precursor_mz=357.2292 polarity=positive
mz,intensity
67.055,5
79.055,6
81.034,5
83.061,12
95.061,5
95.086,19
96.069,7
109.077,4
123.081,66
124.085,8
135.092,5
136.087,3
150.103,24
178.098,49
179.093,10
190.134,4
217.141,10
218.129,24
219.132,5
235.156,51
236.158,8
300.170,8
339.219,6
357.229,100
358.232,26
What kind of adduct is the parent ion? [M+H]+. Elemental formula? C20H28N4O2. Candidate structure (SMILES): Cn1ccnc1C1C(NC(=O)C=C2CCCCC2)CCC(=O)N1C1CC1. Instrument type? Bruker timsTOF Pro 2. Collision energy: 20/40/60 eV combined. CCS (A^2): 192.2.
